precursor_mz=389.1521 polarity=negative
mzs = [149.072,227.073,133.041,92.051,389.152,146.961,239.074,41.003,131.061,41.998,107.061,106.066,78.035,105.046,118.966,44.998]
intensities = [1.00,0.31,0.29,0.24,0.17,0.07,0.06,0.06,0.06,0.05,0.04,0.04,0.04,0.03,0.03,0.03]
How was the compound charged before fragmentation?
[M-H]-
Formulas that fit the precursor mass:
C10H28Cl2N10S (-0.6 ppm), C17H28Cl2N4O2 (+1.1 ppm), C13H29ClFN4O4P (-1.3 ppm), C21H19FN6O (-2.7 ppm), C15H24ClF5N4 (-4.1 ppm); 57 CHNOPSFCl formulas within 5 ppm
What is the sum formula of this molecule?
C21H19FN6O
Which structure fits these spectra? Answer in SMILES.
O=C(CCNc1c(-c2ccc(F)cc2)nc2cnccn12)NCc1ccccn1
Name:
3-{[2-(4-FLUOROPHENYL)IMIDAZO[1,2-A]PYRAZIN-3-YL]AMINO}-N-[(PYRIDIN-2-YL)METHYL]PROPANAMIDE
Which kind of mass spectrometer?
Orbitrap ID-X, MSn scans merged into one pseudo-MS2
Energy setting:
stepped or merged NCE 20/30/40/60
